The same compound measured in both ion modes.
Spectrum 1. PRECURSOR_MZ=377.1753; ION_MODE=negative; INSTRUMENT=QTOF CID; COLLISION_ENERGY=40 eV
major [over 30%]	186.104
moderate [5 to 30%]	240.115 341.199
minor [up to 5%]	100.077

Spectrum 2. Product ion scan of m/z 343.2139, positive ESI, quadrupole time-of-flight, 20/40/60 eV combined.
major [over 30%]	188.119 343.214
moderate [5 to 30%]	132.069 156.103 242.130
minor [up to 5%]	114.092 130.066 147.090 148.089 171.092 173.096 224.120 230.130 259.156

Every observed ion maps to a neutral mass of 342.2059 from 377.1753 as [M+Cl]-, 342.2066 from 343.2139 as [M+H]+.
Elemental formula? C19H26N4O2
Assign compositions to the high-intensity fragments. from the [M+Cl]- precursor, 341.199 C19H25N4O2-; 186.104 C11H12N3-
Inferred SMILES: Cc1cc(C)n(-c2cccc(NC(=O)CCNC(=O)C(C)(C)C)c2)n1
